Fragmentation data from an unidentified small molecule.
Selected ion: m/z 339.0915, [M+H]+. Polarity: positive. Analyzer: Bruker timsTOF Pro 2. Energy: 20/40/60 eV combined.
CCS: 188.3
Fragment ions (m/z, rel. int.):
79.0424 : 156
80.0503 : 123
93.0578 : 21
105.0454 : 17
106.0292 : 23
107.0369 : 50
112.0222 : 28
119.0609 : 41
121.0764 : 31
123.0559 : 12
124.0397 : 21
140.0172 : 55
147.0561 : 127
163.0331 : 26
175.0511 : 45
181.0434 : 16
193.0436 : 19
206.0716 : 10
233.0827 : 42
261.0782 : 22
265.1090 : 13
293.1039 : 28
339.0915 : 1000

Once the [M+H]+ adduct is accounted for, M = 339.0915 - 1.0073 = 338.0842 Da.
Formula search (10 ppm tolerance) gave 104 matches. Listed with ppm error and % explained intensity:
C9H16ClFN8OS +0.6 ppm, 94%
C17H14N4O2S +1.4 ppm, 100%
C14H15FN4O3S -2.0 ppm, 94%
C12H15ClN8S +3.9 ppm, 94%
m/z 233.0827: C14H9N4+ (C17H14N4O2S); unassigned (C12H15ClN8S).
C17H14N4O2S (+1.4 ppm, RDBE 13) gives the best fit to the product ions.
Consistent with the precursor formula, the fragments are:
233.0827 C14H9N4+, loss of C3H6O2S
175.0511 C9H7N2O2+, loss of C8H8N2S
147.0561 C8H7N2O+, loss of C9H8N2OS
121.0764 C7H9N2+, loss of C10H6N2O2S
119.0609 C7H7N2+, loss of C10H8N2O2S
80.0503 C5H6N+, loss of C12H9N3O2S
79.0424 C5H5N+, loss of C12H10N3O2S
Assigned: N-(4-cyanophenyl)-3-(pyridine-4-carbonyl)-1,3-thiazolidine-4-carboxamide / C17H14N4O2S / N#Cc1ccc(NC(=O)C2CSCN2C(=O)c2ccncc2)cc1
